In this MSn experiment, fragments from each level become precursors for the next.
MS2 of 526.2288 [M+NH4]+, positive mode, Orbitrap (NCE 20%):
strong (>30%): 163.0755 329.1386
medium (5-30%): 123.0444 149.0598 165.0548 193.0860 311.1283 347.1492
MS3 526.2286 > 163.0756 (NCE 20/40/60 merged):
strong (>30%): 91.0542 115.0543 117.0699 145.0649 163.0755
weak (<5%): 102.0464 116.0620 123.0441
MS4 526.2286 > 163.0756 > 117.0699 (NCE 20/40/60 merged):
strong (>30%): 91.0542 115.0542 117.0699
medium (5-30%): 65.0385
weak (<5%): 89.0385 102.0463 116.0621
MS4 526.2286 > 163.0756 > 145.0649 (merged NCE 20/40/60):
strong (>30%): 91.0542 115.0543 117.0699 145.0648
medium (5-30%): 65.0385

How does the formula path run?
C25H36NO11+ -(C15H25NO9)-> C10H11O2+ -(CH2O2)-> C9H9+
C25H36NO11+ -(C15H25NO9)-> C10H11O2+ -(H2O)-> C10H9O+
Question: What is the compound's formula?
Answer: C25H32O11
Question: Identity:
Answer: Hirsutanonol5-O-glucoside
Question: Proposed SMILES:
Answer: O=C(CCc1ccc(O)c(O)c1)CC(CCc1ccc(O)c(O)c1)OC1OC(CO)C(O)C(O)C1O
